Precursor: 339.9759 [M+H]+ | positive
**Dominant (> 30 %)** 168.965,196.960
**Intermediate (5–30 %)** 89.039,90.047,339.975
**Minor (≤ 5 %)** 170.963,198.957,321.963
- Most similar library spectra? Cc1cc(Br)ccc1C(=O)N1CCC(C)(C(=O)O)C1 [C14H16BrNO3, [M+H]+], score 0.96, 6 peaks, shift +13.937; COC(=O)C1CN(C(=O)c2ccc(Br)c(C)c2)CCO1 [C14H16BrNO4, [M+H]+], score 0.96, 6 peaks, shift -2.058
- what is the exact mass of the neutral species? 338.9677
- Formula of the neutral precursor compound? C12H10BrN3O2S
- Key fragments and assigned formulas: 196.960 C8H6BrO+, 168.965 C7H6Br+, 90.047 C7H6+
- Which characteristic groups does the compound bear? amide, benzene ring, thiazole, aryl bromide
- Annotated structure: c1(C(=O)Nc2ncc(C(N)=O)s2)cc(C)cc(Br)c1
- Which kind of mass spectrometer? Bruker timsTOF Pro 2
- Which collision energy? 20/40/60 eV combined
- CCS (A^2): 248.1
